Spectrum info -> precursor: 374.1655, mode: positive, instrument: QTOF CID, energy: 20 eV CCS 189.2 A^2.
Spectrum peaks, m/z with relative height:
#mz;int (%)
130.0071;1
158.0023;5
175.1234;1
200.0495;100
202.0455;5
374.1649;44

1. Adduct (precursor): [M+H]+
2. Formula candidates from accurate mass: C14H26ClF2N3O4 (+0.6 ppm), C18H23N5O2S (+2.6 ppm), C17H25ClF5N (-3.6 ppm), C13H28ClN3O7 (-9.0 ppm); 74 CHNOPSFCl formulas within 10 ppm
3. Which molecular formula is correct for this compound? C18H23N5O2S
4. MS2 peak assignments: 158.0023 C4H4N3O2S+
5. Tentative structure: CCCn1c(O)nnc1SCC(=O)N(CCC#N)c1cc(C)cc(C)c1
